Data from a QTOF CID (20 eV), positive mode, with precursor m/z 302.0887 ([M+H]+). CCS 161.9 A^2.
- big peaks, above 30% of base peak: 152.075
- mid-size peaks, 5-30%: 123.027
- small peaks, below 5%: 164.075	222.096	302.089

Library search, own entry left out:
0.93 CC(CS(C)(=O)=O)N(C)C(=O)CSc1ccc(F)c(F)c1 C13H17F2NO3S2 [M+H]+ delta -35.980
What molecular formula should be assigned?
C13H19NO3S2
Assign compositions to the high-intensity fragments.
152.075 C5H14NO2S+, 123.027 C7H7S+
Top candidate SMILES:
CC(CS(C)(=O)=O)N(C)C(=O)CSc1ccccc1
